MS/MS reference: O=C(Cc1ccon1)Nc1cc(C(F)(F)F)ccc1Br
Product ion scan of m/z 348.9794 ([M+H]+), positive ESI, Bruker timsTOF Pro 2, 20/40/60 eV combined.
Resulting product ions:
mz[82.0293]=100 <C4H4NO+>,mz[100.0399]=2,mz[110.0241]=89 <C5H4NO2+>,mz[128.0342]=6,mz[160.0369]=3 <C7H5F3N+>,mz[161.0451]=2 <C7H6F3N+>,mz[239.9651]=29,mz[348.9809]=19 <C12H9BrF3N2O2+>
CCS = 164.5
